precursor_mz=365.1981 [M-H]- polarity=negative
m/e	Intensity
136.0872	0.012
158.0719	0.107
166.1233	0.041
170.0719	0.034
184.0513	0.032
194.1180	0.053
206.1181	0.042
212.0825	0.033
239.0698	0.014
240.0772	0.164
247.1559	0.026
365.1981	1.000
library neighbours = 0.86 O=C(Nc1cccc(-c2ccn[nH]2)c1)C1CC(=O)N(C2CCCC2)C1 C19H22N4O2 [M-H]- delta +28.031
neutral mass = 366.2056
formula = C21H26N4O2
fragments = 240.0772 C13H10N3O2-, 212.0825 C12H10N3O-, 206.1181 C12H16NO2-, 194.1180 C11H16NO2-, 184.0513 C10H6N3O-, 170.0719 C10H8N3-, 166.1233 C10H16NO-, 158.0719 C9H8N3-
smiles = CC1CCC(N2CC(C(=O)Nc3cn[nH]c3-c3ccccc3)CC2=O)CC1
instrument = Orbitrap ID-X
collision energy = NCE 20/45/60 merged
